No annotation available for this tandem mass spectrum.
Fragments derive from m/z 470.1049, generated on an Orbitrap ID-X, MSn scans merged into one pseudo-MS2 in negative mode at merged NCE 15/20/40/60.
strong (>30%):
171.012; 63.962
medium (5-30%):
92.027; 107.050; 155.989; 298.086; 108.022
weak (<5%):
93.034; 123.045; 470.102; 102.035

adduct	[M-H]-
formula	C27H21NO5S
smiles	O=S(=O)(Nc1cc(-c2c(O)ccc3ccccc23)c(O)c2ccccc12)c1ccc(OC)cc1
